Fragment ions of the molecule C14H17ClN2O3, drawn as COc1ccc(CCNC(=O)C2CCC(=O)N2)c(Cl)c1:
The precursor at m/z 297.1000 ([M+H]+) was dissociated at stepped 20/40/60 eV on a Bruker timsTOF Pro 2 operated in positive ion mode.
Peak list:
297.101=30|186.069=36|169.042=100|
134.073=22|133.065=14|103.055=17|
84.045=50
CCS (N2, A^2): 155.1
